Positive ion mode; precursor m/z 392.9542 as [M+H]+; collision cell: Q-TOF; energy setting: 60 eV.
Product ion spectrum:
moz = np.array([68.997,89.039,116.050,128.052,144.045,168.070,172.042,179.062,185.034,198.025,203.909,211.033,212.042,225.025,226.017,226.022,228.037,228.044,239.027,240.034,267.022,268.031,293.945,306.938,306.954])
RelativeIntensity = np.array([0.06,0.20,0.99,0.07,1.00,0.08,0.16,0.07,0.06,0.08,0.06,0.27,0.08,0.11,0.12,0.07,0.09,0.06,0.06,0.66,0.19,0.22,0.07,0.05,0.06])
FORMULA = C15H9BrN2O4S
SMILES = O=C(O)c1cc(C=Cc2nc3sc(Br)cc3c(=O)[nH]2)ccc1O
